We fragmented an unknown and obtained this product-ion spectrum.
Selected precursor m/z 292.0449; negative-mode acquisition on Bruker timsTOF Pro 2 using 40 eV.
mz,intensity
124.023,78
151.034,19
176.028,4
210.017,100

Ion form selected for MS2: [M-H]-
Top-ranked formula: C10H11N7S2
Structure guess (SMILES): Cc1sc2nc(SCc3nnn[nH]3)nc(N)c2c1C
